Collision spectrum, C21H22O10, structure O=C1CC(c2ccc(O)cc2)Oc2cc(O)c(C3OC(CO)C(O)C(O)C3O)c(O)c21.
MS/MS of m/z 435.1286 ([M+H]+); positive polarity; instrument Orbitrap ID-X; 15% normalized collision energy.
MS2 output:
s > 30 %: 339.0885 [C19H15O6+]	315.0887 [C17H15O6+]	285.0780 [C16H13O5+]	399.1106 [C21H19O8+]	195.0300 [C9H7O5+]	381.1001 [C21H17O7+]	297.0775 [C17H13O5+]	351.0890 [C20H15O6+]
m 5–30 %: 417.1209 [C21H21O9+]	369.0999 [C20H17O7+]	261.0414 [C13H9O6+]	363.0887 [C21H15O6+]	279.0513 [C13H11O7+]	219.0292
